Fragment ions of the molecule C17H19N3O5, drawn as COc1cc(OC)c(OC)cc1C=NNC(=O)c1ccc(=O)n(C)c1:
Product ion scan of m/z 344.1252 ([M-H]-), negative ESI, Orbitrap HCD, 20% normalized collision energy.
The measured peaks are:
Ion m/z    rel_int    ion
344.1243   1000       C17H18N3O5-
177.0661   592        C9H9N2O2-
297.0745   472
296.0666   436        C15H10N3O4-
312.0981   264        C16H14N3O4-
162.0426   148        C8H6N2O2-
329.1009   134        C16H15N3O5-
282.0512   124
